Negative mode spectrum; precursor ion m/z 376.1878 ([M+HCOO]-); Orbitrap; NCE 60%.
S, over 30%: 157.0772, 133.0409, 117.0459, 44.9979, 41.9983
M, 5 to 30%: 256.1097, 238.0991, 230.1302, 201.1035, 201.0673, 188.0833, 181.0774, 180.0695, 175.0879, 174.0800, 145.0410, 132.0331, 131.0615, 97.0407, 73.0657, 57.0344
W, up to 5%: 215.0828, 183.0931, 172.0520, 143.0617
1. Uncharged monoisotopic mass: 331.1896
2. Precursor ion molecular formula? C19H26N3O5-
3. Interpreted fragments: 133.0409 C7H5N2O-, 44.9979 CHO2-, 41.9983 CNO-
4. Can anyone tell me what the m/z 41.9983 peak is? CNO-
5. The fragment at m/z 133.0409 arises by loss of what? C12H21NO4
6. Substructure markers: 41.9983 = cyanate
7. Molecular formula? C18H25N3O3
8. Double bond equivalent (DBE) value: 8
9. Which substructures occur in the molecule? amide, aniline nitrogen, carbamate, benzene ring
10. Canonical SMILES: CC(C)(C)OC(=O)N1CC(Nc2ccccc2NC(=O)C2CC2)C1
